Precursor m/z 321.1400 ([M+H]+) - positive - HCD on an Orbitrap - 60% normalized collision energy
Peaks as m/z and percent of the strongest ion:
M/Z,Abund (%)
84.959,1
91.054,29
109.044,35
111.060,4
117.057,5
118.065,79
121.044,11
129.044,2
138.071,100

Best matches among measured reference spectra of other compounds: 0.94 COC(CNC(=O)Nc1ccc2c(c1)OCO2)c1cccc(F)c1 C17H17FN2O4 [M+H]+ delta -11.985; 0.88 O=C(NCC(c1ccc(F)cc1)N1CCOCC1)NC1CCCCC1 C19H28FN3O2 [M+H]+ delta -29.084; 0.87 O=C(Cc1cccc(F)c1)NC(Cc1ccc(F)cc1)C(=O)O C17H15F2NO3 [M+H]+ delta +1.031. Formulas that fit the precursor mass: C12H21FN4O3S (+2.8 ppm), C17H18F2N2O2 (-2.8 ppm), C11H23ClF2N2O4 (+4.0 ppm); 24 CHNOPSFCl formulas within 5 ppm. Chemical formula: C17H18F2N2O2. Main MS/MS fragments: 138.071 C8H9FN+, 121.044 C8H6F+, 118.065 C8H8N+, 117.057 C8H7N+, 111.060 C7H8F+, 109.044 C7H6F+, 91.054 C7H7+. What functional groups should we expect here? methoxy, urea, benzene ring, aryl fluoride. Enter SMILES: COC(CNC(=O)NCc1ccc(F)cc1)c1cccc(F)c1.
